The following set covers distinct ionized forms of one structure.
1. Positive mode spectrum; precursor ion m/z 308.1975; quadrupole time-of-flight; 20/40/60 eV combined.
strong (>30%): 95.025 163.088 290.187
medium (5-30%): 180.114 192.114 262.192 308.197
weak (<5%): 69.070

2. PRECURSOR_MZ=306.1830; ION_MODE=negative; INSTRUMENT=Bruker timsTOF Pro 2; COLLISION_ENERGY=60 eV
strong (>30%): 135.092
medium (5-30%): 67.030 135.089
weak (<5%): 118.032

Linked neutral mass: 307.1902 from 308.1975 as [M+H]+, 307.1903 from 306.1830 as [M-H]-
- Molecular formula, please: C16H25N3O3
- Product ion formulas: from the [M+H]+ precursor, 290.187 C16H24N3O2+, 262.192 C15H24N3O+, 192.114 C10H14N3O+, 163.088 C9H11N2O+, 95.025 C4H3N2O+
- Structure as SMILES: CCC(CC)(CNC(=O)c1ccn(C2CCCC2)n1)C(=O)O
